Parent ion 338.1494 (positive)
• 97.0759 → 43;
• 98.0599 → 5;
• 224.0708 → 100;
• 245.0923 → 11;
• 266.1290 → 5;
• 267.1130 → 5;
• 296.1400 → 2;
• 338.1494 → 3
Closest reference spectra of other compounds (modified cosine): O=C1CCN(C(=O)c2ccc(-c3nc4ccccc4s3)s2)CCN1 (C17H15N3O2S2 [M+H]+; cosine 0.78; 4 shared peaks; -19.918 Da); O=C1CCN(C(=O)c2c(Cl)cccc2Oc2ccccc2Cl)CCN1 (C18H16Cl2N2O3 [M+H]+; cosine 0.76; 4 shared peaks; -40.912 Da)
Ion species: [M+H]+
What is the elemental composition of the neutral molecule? C19H19N3O3
In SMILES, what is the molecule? O=C1CCN(C(=O)c2ccc(C(=O)Nc3ccccc3)cc2)CCN1
Instrument: Orbitrap ID-X
CE: NCE 20
